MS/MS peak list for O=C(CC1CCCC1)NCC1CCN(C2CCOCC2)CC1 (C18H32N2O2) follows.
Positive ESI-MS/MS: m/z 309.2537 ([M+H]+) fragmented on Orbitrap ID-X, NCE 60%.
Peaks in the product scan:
abundant, over 30% at m/z 98.096 182.154 55.054 83.085 110.096 67.054.
less abundant, 5 to 30% at m/z 57.070 43.018 96.081 237.196 84.081 111.080 309.254 127.123 208.170.
low abundance, up to 5% at m/z 115.123 85.065 225.196 70.065.
